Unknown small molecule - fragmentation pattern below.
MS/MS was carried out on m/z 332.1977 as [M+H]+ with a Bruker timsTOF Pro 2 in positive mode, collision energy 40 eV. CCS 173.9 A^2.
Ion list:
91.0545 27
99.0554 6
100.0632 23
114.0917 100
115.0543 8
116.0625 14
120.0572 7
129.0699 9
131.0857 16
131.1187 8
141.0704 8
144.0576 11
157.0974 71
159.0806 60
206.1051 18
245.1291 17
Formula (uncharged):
C18H25N3O3
Groups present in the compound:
tertiary amine; urea; benzene ring; morpholine; alkyne
Any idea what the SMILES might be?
C#CCOc1ccc(CCNC(=O)NCCN2CCOCC2)cc1
